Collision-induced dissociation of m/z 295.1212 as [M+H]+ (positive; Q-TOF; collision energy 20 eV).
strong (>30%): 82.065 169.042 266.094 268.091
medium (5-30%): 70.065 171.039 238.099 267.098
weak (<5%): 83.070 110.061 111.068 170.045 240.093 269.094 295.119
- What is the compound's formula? C15H19ClN2O2
- Proposed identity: N-[(1R,5S,6R)-3-azabicyclo[3.1.0]hexan-6-yl]-2-(4-chloro-3,5-dimethylphenoxy)acetamide
- Compound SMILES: Cc1cc(OCC(=O)NC2C3CNCC32)cc(C)c1Cl
